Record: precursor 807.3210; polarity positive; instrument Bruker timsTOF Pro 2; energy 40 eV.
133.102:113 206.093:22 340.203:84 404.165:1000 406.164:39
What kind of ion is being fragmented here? [2M+H]+. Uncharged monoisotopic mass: 403.1566. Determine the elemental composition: C20H25N3O4S. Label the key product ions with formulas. 133.102 C10H13+. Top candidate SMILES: Cc1cc(C)c(C)c(S(=O)(=O)N2CCN(C(=O)c3cc[nH]c(=O)c3)CC2)c1C. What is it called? 4-[4-(2,3,5,6-tetramethylbenzenesulfonyl)piperazine-1-carbonyl]-1,2-dihydropyridin-2-one.
